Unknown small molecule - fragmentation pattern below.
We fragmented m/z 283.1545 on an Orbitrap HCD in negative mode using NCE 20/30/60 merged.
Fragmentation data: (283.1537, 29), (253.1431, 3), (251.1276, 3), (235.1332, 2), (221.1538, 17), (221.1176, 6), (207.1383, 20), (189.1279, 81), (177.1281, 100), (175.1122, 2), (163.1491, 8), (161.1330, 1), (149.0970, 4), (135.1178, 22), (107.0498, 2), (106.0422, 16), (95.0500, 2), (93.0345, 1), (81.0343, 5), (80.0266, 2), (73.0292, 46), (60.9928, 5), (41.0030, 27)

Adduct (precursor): [M-H]-. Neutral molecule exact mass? 284.1624. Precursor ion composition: C15H23O5-. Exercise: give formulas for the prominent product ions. 221.1538 C14H21O2-; 207.1383 C13H19O2-; 189.1279 C13H17O-; 177.1281 C12H17O-; 135.1178 C10H15-; 106.0422 C7H6O-; 73.0292 C3H5O2-; 41.0030 C2HO-. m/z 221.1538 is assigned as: C14H21O2-. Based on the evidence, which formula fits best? C15H24O5. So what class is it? Fatty acids and conjugates. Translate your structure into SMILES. CCCC=CC=CC(CCC(=O)OC)C(CO)C(=O)O.
